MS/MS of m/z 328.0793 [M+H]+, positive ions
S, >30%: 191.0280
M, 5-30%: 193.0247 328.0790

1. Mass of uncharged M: 327.0711
2. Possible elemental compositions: C11H11F2N7OS (+2.0 ppm), C13H17N3O3S2 (+2.7 ppm), C10H16ClF2N5OS (-3.6 ppm), C9H14F5NO6 (-6.4 ppm), C21H10FNO2 (+7.5 ppm); 73 CHNOPSFCl formulas within 10 ppm
3. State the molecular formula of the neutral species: C13H17N3O3S2
4. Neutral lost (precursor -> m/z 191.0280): C4H11NO2S
5. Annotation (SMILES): CCS(=O)(=O)CCNC(=O)c1nc(SC)n2ccccc12
6. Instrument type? Bruker timsTOF Pro 2
7. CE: 20 eV
8. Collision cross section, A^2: 171.3
